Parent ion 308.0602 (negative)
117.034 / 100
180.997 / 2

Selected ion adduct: [M-H]-
Exact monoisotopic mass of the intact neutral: 309.0671
Proposed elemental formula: C14H15NO5S
Fragmentation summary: 117.034 C8H5O-
Structural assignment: CC1CN(S(=O)(=O)c2cccc3ccoc23)CC1C(=O)O
Instrument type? Bruker timsTOF Pro 2
Which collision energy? 60 eV
CCS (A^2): 185.9
